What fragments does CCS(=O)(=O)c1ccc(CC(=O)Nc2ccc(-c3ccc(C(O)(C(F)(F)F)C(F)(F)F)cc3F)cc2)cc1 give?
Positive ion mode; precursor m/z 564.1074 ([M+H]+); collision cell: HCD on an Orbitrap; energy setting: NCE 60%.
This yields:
high, above 30% of base peak: 91.054	107.049	139.021	187.079.
